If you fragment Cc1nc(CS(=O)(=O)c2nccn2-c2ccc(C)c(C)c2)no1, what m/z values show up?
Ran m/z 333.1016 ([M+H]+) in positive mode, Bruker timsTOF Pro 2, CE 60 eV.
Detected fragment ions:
mz[91.054] = 19 C7H7+, mz[126.034] = 15, mz[130.065] = 39, mz[131.073] = 37, mz[132.081] = 36, mz[144.080] = 15, mz[145.087] = 18, mz[153.045] = 100 C10H5N2+, mz[157.076] = 16, mz[160.076] = 27, mz[171.090] = 17, mz[173.107] = 33 C11H13N2+
CCS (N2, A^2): 173.0
